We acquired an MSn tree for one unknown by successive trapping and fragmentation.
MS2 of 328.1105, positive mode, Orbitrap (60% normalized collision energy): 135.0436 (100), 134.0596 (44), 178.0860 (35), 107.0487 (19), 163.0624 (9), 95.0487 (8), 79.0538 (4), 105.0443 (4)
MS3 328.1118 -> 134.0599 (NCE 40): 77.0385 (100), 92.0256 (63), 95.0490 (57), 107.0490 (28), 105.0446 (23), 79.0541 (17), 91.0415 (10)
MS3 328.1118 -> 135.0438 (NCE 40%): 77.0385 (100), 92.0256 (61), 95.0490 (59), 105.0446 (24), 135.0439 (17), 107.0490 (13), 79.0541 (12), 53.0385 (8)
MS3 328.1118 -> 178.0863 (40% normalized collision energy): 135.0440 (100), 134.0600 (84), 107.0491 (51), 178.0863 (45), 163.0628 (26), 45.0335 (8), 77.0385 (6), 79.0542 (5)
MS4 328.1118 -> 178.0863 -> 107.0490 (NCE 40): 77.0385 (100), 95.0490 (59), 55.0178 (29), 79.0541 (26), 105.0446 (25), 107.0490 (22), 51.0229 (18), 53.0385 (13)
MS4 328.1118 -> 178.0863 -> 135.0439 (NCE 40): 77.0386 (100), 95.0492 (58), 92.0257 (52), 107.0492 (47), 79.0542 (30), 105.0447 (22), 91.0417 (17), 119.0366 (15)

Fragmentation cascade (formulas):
C17H18N3O2S+ -(C9H10N2OS)-> C8H8NO+
C17H18N3O2S+ -(C9H11N3S)-> C8H7O2+
C17H18N3O2S+ -(C7H6N2S)-> C10H12NO2+ -(C3H5NO)-> C7H7O+
C17H18N3O2S+ -(C7H6N2S)-> C10H12NO2+ -(C2H5N)-> C8H7O2+
- Fragmented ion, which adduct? [M+H]+
- Formula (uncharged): C17H17N3O2S
- Structure, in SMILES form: COc1ccccc1C(=O)NCCn1ccc(-c2cccs2)n1
